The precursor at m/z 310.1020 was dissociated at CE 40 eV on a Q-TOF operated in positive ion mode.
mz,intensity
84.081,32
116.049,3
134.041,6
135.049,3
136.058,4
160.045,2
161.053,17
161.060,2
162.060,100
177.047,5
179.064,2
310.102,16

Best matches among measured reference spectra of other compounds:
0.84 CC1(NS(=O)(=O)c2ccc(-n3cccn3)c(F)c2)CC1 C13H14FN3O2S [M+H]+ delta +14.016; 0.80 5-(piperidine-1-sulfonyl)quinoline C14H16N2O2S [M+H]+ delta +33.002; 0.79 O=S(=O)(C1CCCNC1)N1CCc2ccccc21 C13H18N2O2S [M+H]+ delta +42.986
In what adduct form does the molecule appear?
[M+H]+
Monoisotopic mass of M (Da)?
309.0947
Formula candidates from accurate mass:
C14H16FN3O2S (0.0 ppm), C14H13F2N3O3 (+7.2 ppm), C11H20NO7P (-9.8 ppm); 48 CHNOPSFCl formulas within 10 ppm
What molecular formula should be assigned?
C14H16FN3O2S
Annotated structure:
O=S(=O)(c1ccc(-n2cccn2)c(F)c1)N1CCCCC1
Name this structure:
1-[3-fluoro-4-(1H-pyrazol-1-yl)benzenesulfonyl]piperidine
